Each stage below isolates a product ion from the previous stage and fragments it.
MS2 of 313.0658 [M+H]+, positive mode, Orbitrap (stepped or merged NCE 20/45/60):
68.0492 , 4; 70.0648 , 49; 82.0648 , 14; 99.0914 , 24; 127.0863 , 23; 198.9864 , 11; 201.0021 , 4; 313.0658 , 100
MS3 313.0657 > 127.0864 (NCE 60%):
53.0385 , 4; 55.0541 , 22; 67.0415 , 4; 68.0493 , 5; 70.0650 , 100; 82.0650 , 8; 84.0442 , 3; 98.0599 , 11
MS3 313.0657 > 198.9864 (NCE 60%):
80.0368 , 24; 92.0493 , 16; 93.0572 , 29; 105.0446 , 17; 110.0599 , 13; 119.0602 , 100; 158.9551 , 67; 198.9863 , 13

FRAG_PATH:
C12H18BrN4O+ -(C6H7BrN2)-> C6H11N2O+
C12H18BrN4O+ -(C5H10N2O)-> C7H8BrN2+
formula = C12H17BrN4O
smiles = O=C1NCCCC1N1CC(Cn2cc(Br)cn2)C1
name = 3-{3-[(4-bromo-1H-pyrazol-1-yl)methyl]azetidin-1-yl}piperidin-2-one
